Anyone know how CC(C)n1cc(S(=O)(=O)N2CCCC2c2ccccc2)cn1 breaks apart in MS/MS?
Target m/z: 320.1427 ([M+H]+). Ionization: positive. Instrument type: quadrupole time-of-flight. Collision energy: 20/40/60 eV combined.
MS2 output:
mz = np.array([320.1435,278.0970,200.0500,173.0389,131.0866,130.9919,116.0625,91.0550])
intensity = np.array([76,28,37,22,100,44,13,54])
assignment = ["C16H22N3O2S+","C13H16N3O2S+","","","C10H11+","C3H3N2O2S+","C9H8+","C7H7+"]
Collision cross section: 171.0
